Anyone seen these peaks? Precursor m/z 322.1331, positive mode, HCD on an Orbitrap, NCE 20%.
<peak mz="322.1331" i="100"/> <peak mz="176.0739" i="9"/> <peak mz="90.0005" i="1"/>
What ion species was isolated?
[M+H]+
Formulas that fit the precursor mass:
C14H19N5O2S (-0.4 ppm), C11H23ClF3N3S (+1.5 ppm), C9H20ClN9S (+2.3 ppm), C10H22ClF2N3O4 (-2.7 ppm); 23 CHNOPSFCl formulas within 5 ppm
What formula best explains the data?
C14H19N5O2S
Any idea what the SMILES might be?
CS(=O)(=O)N1CCC(CNc2ncnc3cnccc23)CC1
